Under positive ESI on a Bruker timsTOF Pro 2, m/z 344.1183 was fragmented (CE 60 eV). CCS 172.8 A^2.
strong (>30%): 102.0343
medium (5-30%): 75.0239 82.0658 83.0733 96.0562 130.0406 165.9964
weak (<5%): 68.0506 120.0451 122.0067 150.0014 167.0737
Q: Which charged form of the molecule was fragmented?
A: [M+H]+
Q: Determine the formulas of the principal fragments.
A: 165.9964 C7H4NO2S+; 150.0014 C7H4NOS+; 130.0406 C7H4N3+; 102.0343 C7H4N+; 96.0562 C4H6N3+; 83.0733 C5H9N+; 82.0658 C5H8N+; 75.0239 C6H3+
Q: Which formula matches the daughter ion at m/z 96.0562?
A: C4H6N3+
Q: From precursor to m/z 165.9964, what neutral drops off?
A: C9H14N4
Q: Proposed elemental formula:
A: C16H17N5O2S
Q: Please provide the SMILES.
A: N#Cc1ccccc1S(=O)(=O)N1CCC(Nc2cccnn2)CC1
